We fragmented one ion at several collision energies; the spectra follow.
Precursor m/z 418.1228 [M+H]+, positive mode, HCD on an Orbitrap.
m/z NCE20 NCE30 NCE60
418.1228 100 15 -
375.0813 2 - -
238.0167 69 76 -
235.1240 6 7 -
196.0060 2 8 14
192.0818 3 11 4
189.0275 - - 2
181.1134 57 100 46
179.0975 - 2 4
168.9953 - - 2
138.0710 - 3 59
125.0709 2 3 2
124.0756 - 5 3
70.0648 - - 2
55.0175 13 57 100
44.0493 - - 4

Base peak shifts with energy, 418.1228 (C20H21FN3O4S+) first, then 55.0175 (C3H3O+) at the top of the ramp.
Which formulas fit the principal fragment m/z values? 238.0167 C10H8NO4S+; 196.0060 C8H6NO3S+; 192.0818 C11H11FNO+; 181.1134 C10H14FN2+; 138.0710 C8H9FN+; 55.0175 C3H3O+
Formula: C20H20FN3O4S
Which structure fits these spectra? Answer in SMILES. O=C(CCN1C(=O)c2ccccc2S1(=O)=O)N1CCN(c2ccccc2F)CC1
